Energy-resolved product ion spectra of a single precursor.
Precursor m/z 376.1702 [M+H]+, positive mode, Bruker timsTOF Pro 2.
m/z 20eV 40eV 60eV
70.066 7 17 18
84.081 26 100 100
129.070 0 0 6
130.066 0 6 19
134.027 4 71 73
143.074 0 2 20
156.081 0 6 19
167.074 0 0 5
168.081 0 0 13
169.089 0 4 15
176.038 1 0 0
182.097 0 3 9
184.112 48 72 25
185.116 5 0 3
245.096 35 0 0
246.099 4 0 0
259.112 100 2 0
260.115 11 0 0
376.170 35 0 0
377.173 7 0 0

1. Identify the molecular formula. C19H25N3O3S
2. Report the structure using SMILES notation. O=C(CCN1CCCS1(=O)=O)N1CCCCC1c1cc2ccccc2[nH]1
3. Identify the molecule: 2-{3-[2-(1H-indol-2-yl)piperidin-1-yl]-3-oxopropyl}-1lambda6,2-thiazolidine-1,1-dione
